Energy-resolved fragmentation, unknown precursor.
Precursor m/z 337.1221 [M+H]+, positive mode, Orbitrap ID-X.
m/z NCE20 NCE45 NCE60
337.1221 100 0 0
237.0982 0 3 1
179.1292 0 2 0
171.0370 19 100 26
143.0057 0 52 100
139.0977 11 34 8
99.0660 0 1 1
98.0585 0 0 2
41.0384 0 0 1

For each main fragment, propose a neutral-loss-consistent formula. 171.0370 C9H9ClF+; 139.0977 C6H11N4+
Proposed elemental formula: C16H18ClFN4O
Deduced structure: Cc1nnc(NC(=O)C(C)(C)c2ccc(Cl)cc2F)n1C1CC1
